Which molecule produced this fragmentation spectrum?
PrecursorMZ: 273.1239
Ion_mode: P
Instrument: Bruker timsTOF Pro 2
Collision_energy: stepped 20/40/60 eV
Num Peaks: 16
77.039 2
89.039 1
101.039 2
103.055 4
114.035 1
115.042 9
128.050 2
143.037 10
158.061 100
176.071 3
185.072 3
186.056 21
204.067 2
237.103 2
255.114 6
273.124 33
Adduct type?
[M+H]+
Molecular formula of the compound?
C15H16N2O3
Which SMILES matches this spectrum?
COc1ccc2nc(C(=O)NC3CC(O)C3)ccc2c1
